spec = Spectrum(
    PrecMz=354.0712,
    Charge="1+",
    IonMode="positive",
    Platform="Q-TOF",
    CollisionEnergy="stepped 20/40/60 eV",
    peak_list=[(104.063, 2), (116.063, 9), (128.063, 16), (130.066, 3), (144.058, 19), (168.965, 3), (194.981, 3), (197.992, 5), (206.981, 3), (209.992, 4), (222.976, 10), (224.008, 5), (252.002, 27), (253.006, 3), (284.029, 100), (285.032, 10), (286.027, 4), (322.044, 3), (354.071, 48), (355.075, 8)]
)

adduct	[M+H]+
formula	C16H20BrNO3
groups	ester; amide; methoxy; benzene ring; pyrrolidine; aryl bromide
smiles	CCCC(=O)N1CC(C(=O)OC)C(c2ccc(Br)cc2)C1
